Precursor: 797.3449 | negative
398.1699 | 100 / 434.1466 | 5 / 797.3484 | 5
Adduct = [2M-H]-
Formula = C22H23F2N3O2
Instrument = Bruker timsTOF Pro 2
Collision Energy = 20 eV
Ccs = 284.6
